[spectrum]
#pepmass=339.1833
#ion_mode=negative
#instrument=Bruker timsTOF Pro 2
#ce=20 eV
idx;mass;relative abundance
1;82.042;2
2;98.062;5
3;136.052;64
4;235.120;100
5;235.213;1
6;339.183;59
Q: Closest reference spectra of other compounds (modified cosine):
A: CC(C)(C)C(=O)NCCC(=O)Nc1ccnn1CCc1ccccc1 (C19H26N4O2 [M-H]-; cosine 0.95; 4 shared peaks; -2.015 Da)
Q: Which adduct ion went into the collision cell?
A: [M-H]-
Q: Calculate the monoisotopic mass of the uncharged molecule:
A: 340.1899
Q: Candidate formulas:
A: C19H24N4O2 (+1.9 ppm), C18H28O6 (+5.8 ppm), C14H30FN2O4P (-6.3 ppm), C16H34ClO3P (-8.3 ppm); 38 CHNOPSFCl formulas within 10 ppm
Q: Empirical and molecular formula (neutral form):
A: C19H24N4O2
Q: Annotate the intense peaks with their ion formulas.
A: 235.120 C11H15N4O2-, 136.052 C6H6N3O-, 98.062 C5H8NO-
Q: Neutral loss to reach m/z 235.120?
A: C8H8
Q: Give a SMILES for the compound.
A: c1(NC(=O)CCNC(=O)C2CC2C)ccnn1CCc1ccccc1
